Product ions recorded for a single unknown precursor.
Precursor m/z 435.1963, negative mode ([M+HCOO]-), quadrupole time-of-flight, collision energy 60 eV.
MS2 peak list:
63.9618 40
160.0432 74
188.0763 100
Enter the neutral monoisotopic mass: 390.1977. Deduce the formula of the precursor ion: C22H31N2O5S-. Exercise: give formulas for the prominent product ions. 188.0763 C8H14NO2S-, 160.0432 C6H10NO2S-, 63.9618 O2S-. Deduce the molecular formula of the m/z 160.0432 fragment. C6H10NO2S-. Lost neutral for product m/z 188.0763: C14H17NO3. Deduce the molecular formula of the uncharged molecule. C21H30N2O3S. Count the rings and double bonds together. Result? 8. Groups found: sulfone, urea, benzene ring, piperidine. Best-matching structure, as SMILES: O=C(NC1CCC(c2ccccc2)CC1)N1CCCC2(CCS(=O)(=O)C2)C1. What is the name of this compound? 2,2-dioxo-N-(4-phenylcyclohexyl)-2lambda6-thia-7-azaspiro[4.5]decane-7-carboxamide.
